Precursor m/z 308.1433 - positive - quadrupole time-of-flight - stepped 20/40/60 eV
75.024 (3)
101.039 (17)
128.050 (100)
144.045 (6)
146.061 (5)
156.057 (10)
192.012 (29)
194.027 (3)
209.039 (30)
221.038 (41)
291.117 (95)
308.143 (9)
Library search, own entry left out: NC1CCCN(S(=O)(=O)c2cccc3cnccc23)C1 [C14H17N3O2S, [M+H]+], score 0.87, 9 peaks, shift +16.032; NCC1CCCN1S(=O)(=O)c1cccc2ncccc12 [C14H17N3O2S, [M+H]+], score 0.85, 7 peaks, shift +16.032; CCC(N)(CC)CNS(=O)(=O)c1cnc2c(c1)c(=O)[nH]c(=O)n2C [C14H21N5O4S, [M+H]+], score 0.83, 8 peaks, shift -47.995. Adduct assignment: [M+H]+. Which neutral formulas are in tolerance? C15H21N3O2S (+1.9 ppm), C14H23ClFNO3 (+3.2 ppm), C13H26NO3PS (-3.5 ppm); 32 CHNOPSFCl formulas within 10 ppm. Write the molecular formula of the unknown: C15H21N3O2S. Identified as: N-(2-amino-2-ethylbutyl)isoquinoline-5-sulfonamide. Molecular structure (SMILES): C(C)C(N)(CC)CNS(=O)(=O)c1cccc2cnccc12.
